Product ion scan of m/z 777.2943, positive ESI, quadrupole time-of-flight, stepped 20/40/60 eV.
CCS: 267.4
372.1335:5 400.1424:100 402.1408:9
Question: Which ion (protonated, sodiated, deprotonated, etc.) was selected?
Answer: [2M+Na]+
Question: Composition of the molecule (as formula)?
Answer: C17H23N5O3S
